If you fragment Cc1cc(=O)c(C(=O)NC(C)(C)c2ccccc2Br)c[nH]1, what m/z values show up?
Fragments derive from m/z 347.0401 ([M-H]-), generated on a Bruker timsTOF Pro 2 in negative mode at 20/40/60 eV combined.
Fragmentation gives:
78.920 (999) 108.046 (77) 191.083 (84) 347.041 (791)
